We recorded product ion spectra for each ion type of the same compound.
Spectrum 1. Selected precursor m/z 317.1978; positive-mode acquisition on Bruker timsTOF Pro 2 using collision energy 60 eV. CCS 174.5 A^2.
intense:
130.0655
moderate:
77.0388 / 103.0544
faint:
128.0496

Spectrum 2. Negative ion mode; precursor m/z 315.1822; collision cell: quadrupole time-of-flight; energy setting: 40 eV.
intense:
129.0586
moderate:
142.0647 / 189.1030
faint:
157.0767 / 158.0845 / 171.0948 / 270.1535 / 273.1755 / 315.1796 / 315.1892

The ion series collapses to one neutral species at 316.1905 from 317.1978 as [M+H]+, 316.1895 from 315.1822 as [M-H]-.
{"formula": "C17H24N4O2", "fragments": "from the [M-H]- precursor, 189.1030 C11H13N2O-, 158.0845 C10H10N2-, 157.0767 C10H9N2-, 142.0647 C10H8N-, 129.0586 C9H7N-", "smiles": "CN(CC(N)=O)CC1CN(Cc2cccc3[nH]ccc23)CCO1"}
